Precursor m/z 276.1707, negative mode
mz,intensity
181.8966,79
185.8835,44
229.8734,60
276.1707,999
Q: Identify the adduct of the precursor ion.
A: [M-H]-
Q: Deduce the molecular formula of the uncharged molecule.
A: C15H23N3O2
Q: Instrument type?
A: Orbitrap ID-X
Q: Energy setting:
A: NCE 20
